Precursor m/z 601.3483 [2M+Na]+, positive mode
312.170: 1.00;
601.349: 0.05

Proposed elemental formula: C16H23N3O2
Total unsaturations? 7
Instrument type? Bruker timsTOF Pro 2
Collision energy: 20/40/60 eV combined
Collision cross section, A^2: 257.6
